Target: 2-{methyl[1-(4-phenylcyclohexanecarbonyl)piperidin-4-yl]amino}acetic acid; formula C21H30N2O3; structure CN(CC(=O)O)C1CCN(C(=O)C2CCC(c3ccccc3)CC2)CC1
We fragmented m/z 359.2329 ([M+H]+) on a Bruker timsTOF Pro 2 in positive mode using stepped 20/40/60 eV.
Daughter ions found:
81.070, 11 C6H9+; 84.080, 50 C5H10N+; 91.055, 100 C7H7+; 117.070, 7 C9H9+; 159.117, 32 C12H15+; 173.126, 2; 173.131, 10; 270.186, 11 C18H24NO+; 359.234, 59 C21H31N2O3+
CCS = 201.3
